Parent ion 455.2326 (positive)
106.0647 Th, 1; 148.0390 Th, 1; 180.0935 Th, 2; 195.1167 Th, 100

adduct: [M+H]+
formula: C29H30N2O3
fragments: 195.1167 C15H15+
smiles: Cc1ccc(C(NC(=O)Cc2ccc(OCc3c(C)noc3C)cc2)c2ccccc2)c(C)c1
instrument: Orbitrap ID-X
collision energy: NCE 20%
